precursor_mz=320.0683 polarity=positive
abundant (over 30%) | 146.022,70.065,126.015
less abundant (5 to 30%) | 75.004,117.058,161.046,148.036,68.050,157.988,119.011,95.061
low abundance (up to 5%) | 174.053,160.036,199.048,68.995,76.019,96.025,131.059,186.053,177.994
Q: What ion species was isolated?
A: [M+H]+
Q: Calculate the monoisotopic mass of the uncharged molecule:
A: 319.0602
Q: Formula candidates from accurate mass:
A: C10H6F5N7 (+1.7 ppm), C12H12F3N3O2S (+2.5 ppm), C10H17F3NO3PS (-2.7 ppm), C9H19ClNO7P (+7.1 ppm), C13H13F3NO3P (+7.9 ppm); 72 CHNOPSFCl formulas within 10 ppm
Q: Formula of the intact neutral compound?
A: C12H12F3N3O2S
Q: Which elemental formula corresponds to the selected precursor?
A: C12H13F3N3O2S+
Q: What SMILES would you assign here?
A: N#CCCN(C1CC1)S(=O)(=O)c1ccc(C(F)(F)F)cn1
Q: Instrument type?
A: Bruker timsTOF Pro 2
Q: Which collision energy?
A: 60 eV
Q: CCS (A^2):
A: 160.3
